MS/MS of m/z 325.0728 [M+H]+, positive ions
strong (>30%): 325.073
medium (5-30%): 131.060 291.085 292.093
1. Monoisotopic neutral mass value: 324.0657
2. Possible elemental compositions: C14H11F3N4S (-0.4 ppm), C11H10ClFN8O (+1.6 ppm), C12H18Cl2F4O (-4.8 ppm); 49 CHNOPSFCl formulas within 5 ppm
3. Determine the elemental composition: C14H11F3N4S
4. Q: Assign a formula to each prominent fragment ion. 131.060 C8H7N2+
5. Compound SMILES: Cc1cc(C(F)(F)F)nc(SCc2nc3ccccc3[nH]2)n1
6. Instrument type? Orbitrap ID-X
7. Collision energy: 20% (normalized)
